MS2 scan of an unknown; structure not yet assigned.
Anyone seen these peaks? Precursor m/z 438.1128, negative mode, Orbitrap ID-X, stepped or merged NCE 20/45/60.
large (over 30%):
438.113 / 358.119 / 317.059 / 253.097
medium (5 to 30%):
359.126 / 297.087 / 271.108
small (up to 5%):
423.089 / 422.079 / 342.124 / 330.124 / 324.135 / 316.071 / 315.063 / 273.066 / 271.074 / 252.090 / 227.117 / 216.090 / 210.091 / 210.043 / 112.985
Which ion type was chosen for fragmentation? [M-H]-. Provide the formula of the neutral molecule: C22H21N3O5S. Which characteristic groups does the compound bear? lactam, methoxy, aniline nitrogen, sulfonamide, benzene ring, pyridine. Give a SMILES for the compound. c1ccc2c(n1)N(CCC)C(=O)c1cc(S(=O)(=O)Nc3ccccc3OC)ccc1O2.
